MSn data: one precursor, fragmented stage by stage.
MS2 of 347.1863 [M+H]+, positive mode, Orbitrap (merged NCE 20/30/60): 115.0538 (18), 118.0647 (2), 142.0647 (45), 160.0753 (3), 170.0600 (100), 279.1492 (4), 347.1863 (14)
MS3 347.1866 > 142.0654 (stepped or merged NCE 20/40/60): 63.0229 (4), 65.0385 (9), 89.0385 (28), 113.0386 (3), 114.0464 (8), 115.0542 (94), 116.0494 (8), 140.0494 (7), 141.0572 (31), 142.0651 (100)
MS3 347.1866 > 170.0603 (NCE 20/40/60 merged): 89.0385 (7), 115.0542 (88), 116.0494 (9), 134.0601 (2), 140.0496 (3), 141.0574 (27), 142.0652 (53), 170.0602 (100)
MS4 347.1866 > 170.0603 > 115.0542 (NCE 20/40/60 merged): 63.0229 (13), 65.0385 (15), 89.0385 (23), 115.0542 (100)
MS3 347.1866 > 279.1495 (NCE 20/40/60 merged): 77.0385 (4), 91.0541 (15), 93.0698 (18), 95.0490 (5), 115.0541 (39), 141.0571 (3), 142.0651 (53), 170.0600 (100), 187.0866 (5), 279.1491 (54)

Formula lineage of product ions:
C21H23N4O+ -(C11H15N3O)-> C10H8N+
C21H23N4O+ -(C10H15N3)-> C11H8NO+ -(C2HNO)-> C9H7+
C21H23N4O+ -(C3H4N2)-> C18H19N2O+
FORMULA: C21H22N4O
SMILES: O=C(c1ccc(-n2cccc2)cc1)N1C2CCC1CC(n1cccn1)C2
